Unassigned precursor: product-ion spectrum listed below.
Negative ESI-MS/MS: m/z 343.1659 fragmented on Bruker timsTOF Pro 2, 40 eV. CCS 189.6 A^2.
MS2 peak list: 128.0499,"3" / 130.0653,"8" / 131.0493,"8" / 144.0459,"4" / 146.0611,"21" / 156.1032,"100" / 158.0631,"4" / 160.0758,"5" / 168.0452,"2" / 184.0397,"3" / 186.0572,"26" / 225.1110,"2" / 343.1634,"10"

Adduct [M-H]- -> M = 343.1659 + 1.0073 = 344.1732 Da
Within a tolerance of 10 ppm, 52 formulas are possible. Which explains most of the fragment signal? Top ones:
C19H24N2O4 -1.3 ppm, 100%
C12H21FN8O3 +3.2 ppm, 99%
C12H24N8O2S -3.2 ppm, 97%
C16H25FN2O5 -4.6 ppm, 92%
C15H20N8O2 +6.6 ppm, 100%
Equally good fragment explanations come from C19H24N2O4 and C15H20N8O2. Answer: C19H24N2O4, with -1.3 ppm error and RDBE 9.
Annotated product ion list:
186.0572 C11H8NO2-, loss of C8H15NO2
156.1032 C8H14NO2-, loss of C11H9NO2
146.0611 C9H8NO-, loss of C10H15NO3
131.0493 C9H7O-, loss of C10H16N2O3
130.0653 C9H8N-, loss of C10H15NO4
Fragment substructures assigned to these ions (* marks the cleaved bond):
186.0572 *C(=O)CN1C(=O)CCc2ccccc21
156.1032 *N1CCC(CCC(=O)O)CC1
146.0611 *N1C(=O)CCc2ccccc21
131.0493 *C(=O)CCc1ccccc1*
ID: O=C(O)CCC1CCN(C(=O)CN2C(=O)CCc3ccccc32)CC1  FORMULA: C19H24N2O4
